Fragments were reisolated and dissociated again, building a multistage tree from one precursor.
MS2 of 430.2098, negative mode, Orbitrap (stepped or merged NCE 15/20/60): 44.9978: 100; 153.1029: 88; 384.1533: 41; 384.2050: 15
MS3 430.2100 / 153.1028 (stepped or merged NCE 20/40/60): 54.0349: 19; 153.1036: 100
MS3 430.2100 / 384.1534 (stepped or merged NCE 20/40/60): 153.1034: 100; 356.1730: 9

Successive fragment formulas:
C21H28N5O5-, minus C13H15N3O4 gives C8H13N2O-
Which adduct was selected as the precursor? [M+HCOO]-
What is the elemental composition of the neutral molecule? C20H27N5O3
Any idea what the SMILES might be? CCOc1ccccc1C(=O)NCC(=O)N1CCC(c2nncn2CC)CC1
